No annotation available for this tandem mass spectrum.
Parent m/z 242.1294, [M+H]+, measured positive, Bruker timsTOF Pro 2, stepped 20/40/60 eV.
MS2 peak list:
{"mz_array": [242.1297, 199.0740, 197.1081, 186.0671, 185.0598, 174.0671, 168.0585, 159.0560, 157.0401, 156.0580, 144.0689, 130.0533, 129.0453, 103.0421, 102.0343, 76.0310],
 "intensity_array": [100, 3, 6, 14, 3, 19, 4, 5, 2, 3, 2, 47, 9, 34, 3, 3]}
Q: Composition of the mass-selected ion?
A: C14H16N3O+
Q: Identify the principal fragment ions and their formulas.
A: 186.0671 C10H8N3O+; 174.0671 C9H8N3O+; 130.0533 C8H6N2+
Q: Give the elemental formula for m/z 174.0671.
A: C9H8N3O+
Q: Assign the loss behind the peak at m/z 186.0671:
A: C4H8
Q: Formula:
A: C14H15N3O
Q: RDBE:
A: 9
Q: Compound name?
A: N-[(1S)-2,2-dimethylcyclopropyl]-1,6-naphthyridine-4-carboxamide
Q: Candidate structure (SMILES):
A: c1(C(=O)NC2CC2(C)C)ccnc2ccncc12
